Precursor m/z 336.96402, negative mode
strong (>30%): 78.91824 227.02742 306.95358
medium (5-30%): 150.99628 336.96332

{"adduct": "[M-H]-", "formula": "C13H11BrN2O2S", "fragments": "306.95358 C12H8BrN2OS-; 227.02742 C12H7N2OS-; 78.91824 Br-", "smiles": "O=C(Nc1nc2c(s1)COCC2)c1ccccc1Br", "instrument": "Orbitrap ID-X", "collision_energy": "NCE 30"}
